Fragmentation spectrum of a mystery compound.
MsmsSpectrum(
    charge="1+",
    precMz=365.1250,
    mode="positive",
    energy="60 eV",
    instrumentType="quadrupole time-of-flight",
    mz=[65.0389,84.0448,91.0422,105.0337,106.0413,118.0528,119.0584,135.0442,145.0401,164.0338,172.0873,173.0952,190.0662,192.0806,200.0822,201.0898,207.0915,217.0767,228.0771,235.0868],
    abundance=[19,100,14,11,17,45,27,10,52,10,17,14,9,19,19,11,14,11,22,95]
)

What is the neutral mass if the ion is [M+H]+? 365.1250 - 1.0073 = 364.1177 Da.
Tolerance 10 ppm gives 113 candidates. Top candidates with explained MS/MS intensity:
C12H16N10O2S -0.3 ppm, 95%
C10H18FN8O4P +1.3 ppm, 100%
C19H16N4O4 +1.6 ppm, 100%
C17H18F2N4OS +2.2 ppm, 93%
Equal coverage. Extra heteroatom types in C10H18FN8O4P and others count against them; C19H16N4O4 stands (+1.6 ppm, RDBE 14).
What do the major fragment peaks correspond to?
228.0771 C12H10N3O2+, loss of C7H7NO2
200.0822 C11H10N3O+, loss of C8H7NO3
192.0806 C14H10N+, loss of C5H7N3O4
172.0873 C10H10N3+, loss of C9H7NO4
164.0338 C8H6NO3+, loss of C11H11N3O
145.0401 C8H5N2O+, loss of C11H12N2O3
118.0528 C7H6N2+, loss of C12H11N2O4
105.0337 C7H5O+, loss of C12H12N4O3; benzoyl
91.0422 C6H5N+, loss of C13H12N3O4
The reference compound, Cc1cc(=O)[nH]c(-c2cccc(NC(=O)c3cccc(C)c3[N+](=O)[O-])c2)n1, has the formula C19H16N4O4.
